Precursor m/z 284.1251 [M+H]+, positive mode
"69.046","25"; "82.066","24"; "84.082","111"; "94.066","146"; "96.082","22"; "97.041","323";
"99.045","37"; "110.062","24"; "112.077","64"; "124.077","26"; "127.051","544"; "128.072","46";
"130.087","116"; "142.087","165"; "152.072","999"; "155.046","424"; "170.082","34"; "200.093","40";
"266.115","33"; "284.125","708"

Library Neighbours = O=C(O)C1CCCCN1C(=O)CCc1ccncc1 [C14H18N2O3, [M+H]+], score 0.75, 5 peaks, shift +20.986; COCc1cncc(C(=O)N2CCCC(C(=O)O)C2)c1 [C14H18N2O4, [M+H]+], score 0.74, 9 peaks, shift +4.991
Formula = C12H17N3O5
Smiles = Cc1noc(COCC(=O)N2CCCC(C(=O)O)C2)n1
Instrument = Bruker timsTOF Pro 2
Collision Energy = stepped 20/40/60 eV
Ccs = 160.1
